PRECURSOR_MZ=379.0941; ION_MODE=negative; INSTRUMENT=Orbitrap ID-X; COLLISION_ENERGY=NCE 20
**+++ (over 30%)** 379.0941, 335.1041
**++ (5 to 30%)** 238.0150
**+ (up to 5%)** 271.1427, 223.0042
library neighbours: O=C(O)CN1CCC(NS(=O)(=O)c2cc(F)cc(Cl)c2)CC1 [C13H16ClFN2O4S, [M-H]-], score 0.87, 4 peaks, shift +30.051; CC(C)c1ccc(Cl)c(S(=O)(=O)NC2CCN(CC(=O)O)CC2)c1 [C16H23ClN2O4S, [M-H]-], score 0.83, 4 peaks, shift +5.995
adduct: [M-H]-
neutral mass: 380.1018
formula: C15H19F3N2O4S
precursor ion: C15H18F3N2O4S-
fragments: 335.1041 C14H18F3N2O2S-
smiles: Cc1cc(C(F)(F)F)ccc1S(=O)(=O)NC1CCN(CC(=O)O)CC1
